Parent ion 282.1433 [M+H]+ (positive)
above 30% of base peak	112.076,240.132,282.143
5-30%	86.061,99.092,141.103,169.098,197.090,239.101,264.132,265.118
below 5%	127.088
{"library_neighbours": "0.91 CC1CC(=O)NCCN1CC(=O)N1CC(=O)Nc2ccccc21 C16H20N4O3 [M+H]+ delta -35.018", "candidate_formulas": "C13H22ClF2NO (+0.8 ppm), C11H18F3N3O2 (+3.2 ppm), C10H20FN3O5 (-9.5 ppm); 14 CHNOPSFCl formulas within 10 ppm", "formula": "C11H18F3N3O2", "groups": "amide, lactam, tertiary amine, trifluoromethyl", "smiles": "CC1CC(=O)NCCN1CC(=O)N(C)CC(F)(F)F", "instrument": "Bruker timsTOF Pro 2", "collision_energy": "20 eV", "ccs": "161.8"}
